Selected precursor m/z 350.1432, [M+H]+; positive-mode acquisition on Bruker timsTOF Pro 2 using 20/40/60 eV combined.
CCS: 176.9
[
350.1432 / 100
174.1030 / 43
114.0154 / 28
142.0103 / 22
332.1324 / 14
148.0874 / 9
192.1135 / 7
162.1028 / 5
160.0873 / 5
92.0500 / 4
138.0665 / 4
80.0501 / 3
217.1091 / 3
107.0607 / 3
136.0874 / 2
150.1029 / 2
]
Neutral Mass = 349.1350
Formula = C16H17F2N5O2
Groups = amide, pyridine, aryl fluoride
Smiles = O=C(NCC1CCC(c2nc(C3CC3)n[nH]2)O1)c1ncc(F)cc1F
